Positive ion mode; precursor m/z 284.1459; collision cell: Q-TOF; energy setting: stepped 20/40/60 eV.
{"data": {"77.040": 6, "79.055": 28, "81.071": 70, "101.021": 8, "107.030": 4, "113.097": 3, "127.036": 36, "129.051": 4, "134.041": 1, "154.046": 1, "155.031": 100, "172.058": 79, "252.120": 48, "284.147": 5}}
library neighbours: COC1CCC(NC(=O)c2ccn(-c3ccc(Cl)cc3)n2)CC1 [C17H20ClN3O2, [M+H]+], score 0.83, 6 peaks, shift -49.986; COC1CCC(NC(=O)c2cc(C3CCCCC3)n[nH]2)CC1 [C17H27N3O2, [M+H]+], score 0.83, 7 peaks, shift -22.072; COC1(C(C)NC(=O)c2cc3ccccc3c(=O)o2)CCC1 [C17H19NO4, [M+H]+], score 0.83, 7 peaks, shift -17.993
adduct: [M+H]+
formula: C15H19F2NO2
fragments: 172.058 C8H8F2NO+; 155.031 C8H5F2O+; 81.071 C6H9+
name: 2,5-difluoro-N-(4-methoxycyclohexyl)-4-methylbenzamide
smiles: COC1CCC(NC(=O)c2cc(F)c(C)cc2F)CC1
